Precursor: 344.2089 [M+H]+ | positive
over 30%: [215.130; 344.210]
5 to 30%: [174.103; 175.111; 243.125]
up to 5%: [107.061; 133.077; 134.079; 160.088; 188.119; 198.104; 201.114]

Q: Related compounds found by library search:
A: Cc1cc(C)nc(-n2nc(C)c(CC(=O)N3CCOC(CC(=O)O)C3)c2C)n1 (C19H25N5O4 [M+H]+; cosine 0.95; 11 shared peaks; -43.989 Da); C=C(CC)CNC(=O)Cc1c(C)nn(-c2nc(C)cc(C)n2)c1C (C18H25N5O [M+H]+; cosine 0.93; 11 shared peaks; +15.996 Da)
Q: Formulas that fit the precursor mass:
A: C10H27ClFN9O (+1.5 ppm), C18H25N5O2 (+2.3 ppm), C13H25F4N5O (+6.1 ppm), C15H31F2NO3S (+6.9 ppm), C15H26F5N3 (-8.9 ppm); 28 CHNOPSFCl formulas within 10 ppm
Q: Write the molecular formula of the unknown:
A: C18H25N5O2
Q: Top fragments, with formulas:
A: 243.125 C13H15N4O+, 215.130 C12H15N4+, 201.114 C11H13N4+, 188.119 C11H14N3+, 174.103 C10H12N3+
Q: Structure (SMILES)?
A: Cc1cc(C)nc(-n2nc(C)c(CC(=O)N3CCOCC3C)c2C)n1
Q: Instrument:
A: Bruker timsTOF Pro 2
Q: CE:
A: stepped 20/40/60 eV
Q: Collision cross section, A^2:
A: 189.7
